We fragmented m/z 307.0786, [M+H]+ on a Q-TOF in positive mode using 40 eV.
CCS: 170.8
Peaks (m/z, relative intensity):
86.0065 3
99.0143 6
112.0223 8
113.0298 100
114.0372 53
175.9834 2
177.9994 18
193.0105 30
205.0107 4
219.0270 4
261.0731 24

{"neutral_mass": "306.0708", "precursor_ion": "C11H19N2O4S2+", "formula": "C11H18N2O4S2", "groups": "carboxylic acid; sulfonamide; thiazole", "smiles": "CCc1ncc(S(=O)(=O)NC(CC(C)C)C(=O)O)s1"}
